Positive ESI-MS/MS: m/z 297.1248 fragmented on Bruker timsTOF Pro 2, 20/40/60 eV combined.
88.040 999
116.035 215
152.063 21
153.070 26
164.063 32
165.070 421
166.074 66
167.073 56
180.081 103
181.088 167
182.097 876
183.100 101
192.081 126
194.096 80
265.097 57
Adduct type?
[M+H]+
Predicted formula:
C17H16N2O3
SMILES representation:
COC(=O)NCC(=O)Nc1ccc2c(c1)Cc1ccccc1-2
